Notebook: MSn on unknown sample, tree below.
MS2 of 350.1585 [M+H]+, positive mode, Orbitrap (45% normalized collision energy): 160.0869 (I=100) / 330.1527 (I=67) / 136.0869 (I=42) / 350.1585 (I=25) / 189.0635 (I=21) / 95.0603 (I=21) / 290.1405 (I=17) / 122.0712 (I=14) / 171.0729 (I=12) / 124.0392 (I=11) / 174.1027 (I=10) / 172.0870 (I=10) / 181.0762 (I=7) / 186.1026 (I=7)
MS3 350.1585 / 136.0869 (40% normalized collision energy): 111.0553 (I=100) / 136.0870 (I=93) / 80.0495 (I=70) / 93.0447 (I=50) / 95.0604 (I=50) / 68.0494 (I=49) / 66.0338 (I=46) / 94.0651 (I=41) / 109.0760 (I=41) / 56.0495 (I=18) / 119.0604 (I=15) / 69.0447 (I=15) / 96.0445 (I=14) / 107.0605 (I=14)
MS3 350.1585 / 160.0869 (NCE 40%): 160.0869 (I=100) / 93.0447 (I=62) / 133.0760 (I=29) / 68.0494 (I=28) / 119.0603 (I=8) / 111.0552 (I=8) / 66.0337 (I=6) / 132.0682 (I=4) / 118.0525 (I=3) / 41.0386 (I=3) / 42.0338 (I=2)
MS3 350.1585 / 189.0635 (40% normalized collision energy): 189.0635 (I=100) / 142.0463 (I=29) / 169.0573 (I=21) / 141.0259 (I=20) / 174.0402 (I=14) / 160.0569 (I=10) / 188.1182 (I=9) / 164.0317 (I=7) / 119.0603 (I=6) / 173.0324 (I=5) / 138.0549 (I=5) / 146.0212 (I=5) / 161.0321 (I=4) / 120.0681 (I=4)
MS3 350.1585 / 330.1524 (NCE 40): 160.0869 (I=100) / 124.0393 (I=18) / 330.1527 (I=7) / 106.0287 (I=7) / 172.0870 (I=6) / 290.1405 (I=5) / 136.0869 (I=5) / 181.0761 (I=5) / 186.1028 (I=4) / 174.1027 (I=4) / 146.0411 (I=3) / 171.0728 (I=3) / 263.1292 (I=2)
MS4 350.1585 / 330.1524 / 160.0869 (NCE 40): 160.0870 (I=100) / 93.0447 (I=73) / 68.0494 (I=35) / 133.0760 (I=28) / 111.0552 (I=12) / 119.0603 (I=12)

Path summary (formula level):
C17H19F3N5+, minus C10H9F3N2 gives C7H10N3+
C17H19F3N5+, minus C8H9F3N2 gives C9H10N3+
C17H19F3N5+, minus C9H11N3 gives C8H8F3N2+
C17H19F3N5+, minus FH gives C17H18F2N5+, minus C8H8F2N2 gives C9H10N3+
Which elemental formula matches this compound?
C17H18F3N5
Proposed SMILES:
Cc1ccnc(N2CC3CN(c4ccc(C(F)(F)F)nc4)CC3C2)n1
